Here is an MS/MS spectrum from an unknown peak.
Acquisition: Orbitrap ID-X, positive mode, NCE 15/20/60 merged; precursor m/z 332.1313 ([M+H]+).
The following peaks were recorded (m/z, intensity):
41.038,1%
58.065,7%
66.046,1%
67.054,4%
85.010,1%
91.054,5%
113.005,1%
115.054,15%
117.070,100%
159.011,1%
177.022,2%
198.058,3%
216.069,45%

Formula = C18H21NO3S
Smiles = c1cccc2c1CCC2N(CC=C)C(=O)CC1C=CS(=O)(=O)C1
